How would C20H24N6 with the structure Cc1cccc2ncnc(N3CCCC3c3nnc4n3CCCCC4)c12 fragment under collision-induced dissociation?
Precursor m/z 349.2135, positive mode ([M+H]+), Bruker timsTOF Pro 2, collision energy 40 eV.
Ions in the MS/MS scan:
ion 190.1343: 999 = C11H16N3+ | ion 212.1185: 888 = C13H14N3+ | ion 143.0610: 111 = C9H7N2+ | ion 138.1030: 108 = C7H12N3+ | ion 134.0718: 72 = C7H8N3+ |
ion 160.0874: 41 = C9H10N3+ | ion 148.0881: 37 = C8H10N3+ | ion 70.0653: 36 = C4H8N+ | ion 135.0810: 35 = C7H9N3+ | ion 172.0871: 33 = C10H10N3+ |
ion 198.1024: 27 = C12H12N3+ | ion 163.0871: 21
CCS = 184.7
